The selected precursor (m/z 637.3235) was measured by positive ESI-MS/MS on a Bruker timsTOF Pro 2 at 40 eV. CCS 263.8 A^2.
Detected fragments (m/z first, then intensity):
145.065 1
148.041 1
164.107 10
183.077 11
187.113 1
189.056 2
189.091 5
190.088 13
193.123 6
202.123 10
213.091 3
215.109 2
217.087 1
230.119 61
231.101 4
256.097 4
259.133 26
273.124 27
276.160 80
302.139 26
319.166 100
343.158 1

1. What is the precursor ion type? [2M+H]+
2. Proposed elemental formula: C17H22N2O4
3. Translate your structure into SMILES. C1(C)=C(C(=O)OCC)C(c2ccc(OCCC)cc2)NC(=O)N1
